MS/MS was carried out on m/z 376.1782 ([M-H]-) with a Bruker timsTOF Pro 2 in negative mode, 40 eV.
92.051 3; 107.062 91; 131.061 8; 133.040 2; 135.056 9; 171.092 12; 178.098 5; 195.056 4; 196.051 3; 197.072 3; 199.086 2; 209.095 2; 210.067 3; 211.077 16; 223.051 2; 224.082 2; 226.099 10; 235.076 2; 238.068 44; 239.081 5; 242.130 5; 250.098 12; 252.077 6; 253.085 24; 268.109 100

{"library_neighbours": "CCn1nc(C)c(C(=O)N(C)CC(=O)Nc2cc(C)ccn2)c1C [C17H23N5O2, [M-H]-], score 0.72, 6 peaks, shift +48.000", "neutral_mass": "377.1852", "candidate_formulas": "C13H25ClFN9O (0.0 ppm), C21H23N5O2 (+0.8 ppm), C10H26ClF2N9O2 (-3.0 ppm), C14H28N5O5P (+7.1 ppm), C13H30F2N3O5P (-9.6 ppm); 59 CHNOPSFCl formulas within 10 ppm", "formula": "C21H23N5O2", "fragments": "268.109 C15H14N3O2-; 253.085 C14H11N3O2-; 250.098 C15H12N3O-; 171.092 C11H11N2-; 107.062 C6H7N2-", "smiles": "Cc1ccnc(NC(=O)CN(C)C(=O)c2c(C)nn(-c3ccccc3)c2C)c1"}
